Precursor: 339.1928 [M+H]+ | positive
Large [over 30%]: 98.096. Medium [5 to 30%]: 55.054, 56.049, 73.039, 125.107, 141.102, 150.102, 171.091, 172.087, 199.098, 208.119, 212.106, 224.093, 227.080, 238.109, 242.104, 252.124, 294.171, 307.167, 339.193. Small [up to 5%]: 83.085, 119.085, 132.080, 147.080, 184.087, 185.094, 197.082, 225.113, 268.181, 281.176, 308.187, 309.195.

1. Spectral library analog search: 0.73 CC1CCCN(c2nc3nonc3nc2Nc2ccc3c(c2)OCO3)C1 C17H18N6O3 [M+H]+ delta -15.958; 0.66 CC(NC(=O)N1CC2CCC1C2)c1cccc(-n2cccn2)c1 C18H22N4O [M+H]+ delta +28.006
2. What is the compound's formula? C18H22N6O
3. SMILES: Cc1cccc(Nc2nc3nonc3nc2N2CCC(C)CC2)c1C
4. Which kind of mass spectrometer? Orbitrap ID-X
5. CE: NCE 45%
